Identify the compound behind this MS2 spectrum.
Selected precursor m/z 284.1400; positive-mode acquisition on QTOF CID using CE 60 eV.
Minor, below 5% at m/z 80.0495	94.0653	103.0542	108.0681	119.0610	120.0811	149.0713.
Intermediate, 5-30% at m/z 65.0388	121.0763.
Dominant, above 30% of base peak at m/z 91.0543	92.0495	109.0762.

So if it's [M+H]+, the molecule itself is 284.1400 - 1.0073 = 283.1327 Da.
Formula: C16H17N3O2, +2.3 ppm, RDBE 10 (one of 20 candidates at 10 ppm).
What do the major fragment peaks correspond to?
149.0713 C8H9N2O+, loss of C8H9NO
121.0763 C7H9N2+, loss of C9H9NO2
109.0762 C6H9N2+, loss of C10H9NO2
92.0495 C6H6N+, loss of C10H12N2O2
91.0543 C7H7+, loss of C9H11N3O2; benzyl/tropylium
We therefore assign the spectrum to Cc1ccnc(NC(=O)CNC(=O)Cc2ccccc2)c1, a compound of formula C16H17N3O2.
